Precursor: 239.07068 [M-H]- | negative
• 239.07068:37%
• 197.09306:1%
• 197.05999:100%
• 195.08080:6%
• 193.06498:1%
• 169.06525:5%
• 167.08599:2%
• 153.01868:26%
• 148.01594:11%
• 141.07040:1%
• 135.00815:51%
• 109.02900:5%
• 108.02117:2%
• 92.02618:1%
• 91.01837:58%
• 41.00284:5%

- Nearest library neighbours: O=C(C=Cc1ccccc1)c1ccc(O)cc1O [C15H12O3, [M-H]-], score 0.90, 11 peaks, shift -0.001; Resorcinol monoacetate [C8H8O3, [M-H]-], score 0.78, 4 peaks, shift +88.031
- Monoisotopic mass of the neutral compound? 240.0786
- Which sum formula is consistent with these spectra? C15H12O3
- Chemical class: Flavonoids
- Pathway/superclass/class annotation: Shikimates and Phenylpropanoids / Flavonoids
- Detected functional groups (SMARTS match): ketone, phenol, benzene ring
- What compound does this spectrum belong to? 7-hydroxyflavanone
- Structural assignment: O=C1CC(c2ccccc2)Oc2cc(O)ccc21
- In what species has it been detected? Virola surinamensis, Zuccagnia punctata, Muntingia calabura, Dalbergia cochinchinensis, among others
- Instrument: Orbitrap ID-X
- Collision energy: 45% (normalized)
